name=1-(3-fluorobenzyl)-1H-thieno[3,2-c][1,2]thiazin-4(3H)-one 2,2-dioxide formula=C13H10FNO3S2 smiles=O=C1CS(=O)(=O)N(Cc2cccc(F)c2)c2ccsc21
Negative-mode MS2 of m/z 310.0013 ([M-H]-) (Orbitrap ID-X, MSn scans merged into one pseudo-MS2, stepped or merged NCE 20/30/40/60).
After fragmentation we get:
49.008 = 4.5
80.980 = 6.4
81.975 = 4.7
81.988 = 14.5
136.993 = 100.0
150.001 = 4.1
200.955 = 4.3
212.051 = 2.4
246.038 = 19.1
309.999 = 14.2
